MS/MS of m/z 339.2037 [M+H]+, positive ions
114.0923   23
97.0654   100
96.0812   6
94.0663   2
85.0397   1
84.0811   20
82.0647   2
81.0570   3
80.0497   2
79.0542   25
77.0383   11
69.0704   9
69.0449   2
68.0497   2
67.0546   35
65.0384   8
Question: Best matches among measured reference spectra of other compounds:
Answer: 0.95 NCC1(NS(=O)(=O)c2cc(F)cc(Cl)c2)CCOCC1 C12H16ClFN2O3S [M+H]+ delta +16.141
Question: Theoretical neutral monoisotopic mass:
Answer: 338.1954
Question: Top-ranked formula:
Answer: C16H26N4O4
Question: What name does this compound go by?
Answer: 3-[(1-methoxycyclobutyl)methyl]-1-[(3-methyl-1,2,4-oxadiazol-5-yl)(oxan-4-yl)methyl]urea
Question: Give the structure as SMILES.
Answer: COC1(CNC(=O)NC(c2nc(C)no2)C2CCOCC2)CCC1
Question: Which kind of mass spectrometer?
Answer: Bruker timsTOF Pro 2
Question: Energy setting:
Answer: 60 eV
Question: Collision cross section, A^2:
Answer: 182.0
